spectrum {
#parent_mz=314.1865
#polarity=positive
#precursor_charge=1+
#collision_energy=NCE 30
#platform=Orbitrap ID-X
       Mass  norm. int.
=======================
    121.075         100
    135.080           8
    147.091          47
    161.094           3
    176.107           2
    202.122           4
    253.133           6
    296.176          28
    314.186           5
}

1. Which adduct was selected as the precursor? [M+H]+
2. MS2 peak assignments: 296.176 C18H22N3O+, 147.091 C9H11N2+, 121.075 C7H9N2+
3. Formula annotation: C18H23N3O2
4. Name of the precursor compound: 1-(4-METHOXYPHENYL)-2-[4-(PYRIDIN-2-YL)PIPERAZIN-1-YL]ETHAN-1-OL
5. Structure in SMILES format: C(O)(CN1CCN(c2ccccn2)CC1)c1ccc(OC)cc1
